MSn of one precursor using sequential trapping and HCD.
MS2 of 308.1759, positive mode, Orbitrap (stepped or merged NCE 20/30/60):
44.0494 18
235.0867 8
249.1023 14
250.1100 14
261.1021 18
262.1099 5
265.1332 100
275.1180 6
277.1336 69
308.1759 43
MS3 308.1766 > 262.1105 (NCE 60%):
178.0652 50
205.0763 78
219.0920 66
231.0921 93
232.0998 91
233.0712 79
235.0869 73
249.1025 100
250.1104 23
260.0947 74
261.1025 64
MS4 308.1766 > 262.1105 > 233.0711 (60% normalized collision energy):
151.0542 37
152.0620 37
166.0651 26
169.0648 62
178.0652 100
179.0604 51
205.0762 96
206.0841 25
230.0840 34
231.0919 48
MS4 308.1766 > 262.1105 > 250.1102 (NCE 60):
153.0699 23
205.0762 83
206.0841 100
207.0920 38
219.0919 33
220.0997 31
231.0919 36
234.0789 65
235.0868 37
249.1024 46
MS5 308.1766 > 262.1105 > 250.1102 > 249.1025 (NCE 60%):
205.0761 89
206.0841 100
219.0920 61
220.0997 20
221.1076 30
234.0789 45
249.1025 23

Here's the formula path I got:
C19H22N3O+ -(C2H8N)-> C17H14N2O+ -(C2H5)-> C15H9N2O+
C19H22N3O+ -(C2H8N)-> C17H14N2O+ -(C)-> C16H14N2O+ -(H)-> C16H13N2O+
- Selected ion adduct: [M+H]+
- What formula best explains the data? C19H21N3O
- What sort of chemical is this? Organoheterocyclic compounds / Benzazepines
- Putative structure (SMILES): CN1CCC(=C2c3ccccc3CCn3c(C=O)cnc32)CC1
- Compound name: Alcaftadine
